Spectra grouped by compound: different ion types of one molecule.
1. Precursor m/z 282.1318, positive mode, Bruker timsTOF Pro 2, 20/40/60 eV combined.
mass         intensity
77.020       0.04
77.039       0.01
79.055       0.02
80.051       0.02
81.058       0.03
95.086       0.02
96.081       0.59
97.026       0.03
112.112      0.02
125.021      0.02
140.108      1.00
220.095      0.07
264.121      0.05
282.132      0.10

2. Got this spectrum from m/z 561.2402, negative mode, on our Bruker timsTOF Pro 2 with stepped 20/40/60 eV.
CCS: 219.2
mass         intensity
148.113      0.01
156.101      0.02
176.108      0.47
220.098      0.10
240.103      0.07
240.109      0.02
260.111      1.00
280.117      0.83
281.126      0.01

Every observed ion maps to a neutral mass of 281.1245 from 282.1318 as [M+H]+, 281.1237 from 561.2402 as [2M-H]-.
Top-ranked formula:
C12H18F3NO3
Main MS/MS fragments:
from the [2M-H]- precursor, 280.117 C12H17F3NO3-, 260.111 C12H16F2NO3-, 220.098 C12H14NO3-, 176.108 C11H14NO-
What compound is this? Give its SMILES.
CC(C(=O)N1CCCC(CCC(=O)O)C1)C(F)(F)F
